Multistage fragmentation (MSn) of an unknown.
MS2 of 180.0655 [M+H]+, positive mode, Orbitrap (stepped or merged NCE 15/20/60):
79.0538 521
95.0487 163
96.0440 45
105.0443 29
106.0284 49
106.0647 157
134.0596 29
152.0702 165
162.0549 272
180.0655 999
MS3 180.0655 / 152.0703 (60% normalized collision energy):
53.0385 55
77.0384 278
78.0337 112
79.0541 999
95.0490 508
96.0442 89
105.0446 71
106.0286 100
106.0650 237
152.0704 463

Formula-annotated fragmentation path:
C9H10NO3+, minus CO gives C8H10NO2+
{"formula": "C9H9NO3", "class": "Pyridines and derivatives", "smiles": "O=C(O)c1cc2c([nH]c1=O)CCC2"}
